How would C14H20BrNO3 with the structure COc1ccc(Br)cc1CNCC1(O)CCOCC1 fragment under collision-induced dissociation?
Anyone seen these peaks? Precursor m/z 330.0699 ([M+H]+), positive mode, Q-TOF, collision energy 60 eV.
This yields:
89.0393 50 C7H5+
90.0472 100 C7H6+
92.0622 8 C7H8+
120.0580 3 C8H8O+
168.9657 55 C7H6Br+
198.9748 3 C8H8BrO+
CCS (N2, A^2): 170.3
